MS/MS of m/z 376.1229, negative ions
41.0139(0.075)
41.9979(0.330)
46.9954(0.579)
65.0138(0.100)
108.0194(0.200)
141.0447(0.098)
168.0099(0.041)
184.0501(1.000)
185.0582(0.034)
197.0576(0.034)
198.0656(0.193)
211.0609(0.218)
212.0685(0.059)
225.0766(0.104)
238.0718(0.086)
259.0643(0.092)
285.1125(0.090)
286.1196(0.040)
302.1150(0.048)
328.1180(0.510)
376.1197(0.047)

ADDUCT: [M-H]-
CANDIDATE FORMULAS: C19H21ClFN3O2 (-1.2 ppm), C13H29Cl2N3O3S (-1.3 ppm), C20H19N5OS (-2.3 ppm), C13H21F5N3O2P (+2.7 ppm), C13H26Cl2FN3O4 (+4.6 ppm); 49 CHNOPSFCl formulas within 5 ppm
FORMULA: C20H19N5OS
GROUPS: thioether, benzene ring, pyrazole
SMILES: CSc1nn(Cc2ccccc2)c(N)c1-c1nc(-c2cccc(C)c2)no1
INSTRUMENT: Orbitrap ID-X
COLLISION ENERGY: NCE 30
